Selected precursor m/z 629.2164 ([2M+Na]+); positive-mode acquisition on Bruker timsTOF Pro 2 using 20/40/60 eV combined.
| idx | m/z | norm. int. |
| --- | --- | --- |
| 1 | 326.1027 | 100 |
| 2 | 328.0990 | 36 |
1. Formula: C16H18ClN3O
2. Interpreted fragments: 326.1027 C16H18ClN3NaO+
